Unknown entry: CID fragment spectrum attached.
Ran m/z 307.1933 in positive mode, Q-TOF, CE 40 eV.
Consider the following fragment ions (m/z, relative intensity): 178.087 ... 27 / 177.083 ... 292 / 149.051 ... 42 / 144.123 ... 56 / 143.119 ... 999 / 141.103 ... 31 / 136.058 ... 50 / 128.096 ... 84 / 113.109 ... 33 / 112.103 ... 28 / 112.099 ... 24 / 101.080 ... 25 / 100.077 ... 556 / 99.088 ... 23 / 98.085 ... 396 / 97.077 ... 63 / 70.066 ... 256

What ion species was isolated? [M+H]+. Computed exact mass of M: 306.1856. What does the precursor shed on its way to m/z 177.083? C6H14N2O. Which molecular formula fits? C16H23FN4O. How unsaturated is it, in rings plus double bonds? 7. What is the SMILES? c12cc(F)ccc1n(CC)c(CN1CCN(CCO)CC1)n2. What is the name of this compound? 2-{4-[(1-ethyl-5-fluoro-1H-1,3-benzodiazol-2-yl)methyl]piperazin-1-yl}ethan-1-ol.
